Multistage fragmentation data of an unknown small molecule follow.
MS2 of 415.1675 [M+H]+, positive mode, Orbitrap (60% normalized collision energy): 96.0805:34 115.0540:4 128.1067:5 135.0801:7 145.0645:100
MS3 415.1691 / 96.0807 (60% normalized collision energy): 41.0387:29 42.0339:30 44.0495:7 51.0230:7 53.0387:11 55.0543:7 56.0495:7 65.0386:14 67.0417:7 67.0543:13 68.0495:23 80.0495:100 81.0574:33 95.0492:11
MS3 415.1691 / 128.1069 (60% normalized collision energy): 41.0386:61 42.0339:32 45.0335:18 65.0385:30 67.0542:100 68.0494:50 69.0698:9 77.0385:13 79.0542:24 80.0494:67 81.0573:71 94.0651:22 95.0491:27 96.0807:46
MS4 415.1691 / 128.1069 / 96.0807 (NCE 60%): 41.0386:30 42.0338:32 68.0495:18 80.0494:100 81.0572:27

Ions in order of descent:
C22H27N2O4S+, minus C16H17NO4S gives C6H10N+
C22H27N2O4S+, minus C15H13NO3S gives C7H14NO+, minus CH4O gives C6H10N+
FORMULA	C22H26N2O4S
SMILES	COCC1(O)CCN(C(=O)c2ccsc2NC(=O)c2ccc3c(c2)CCC3)CC1
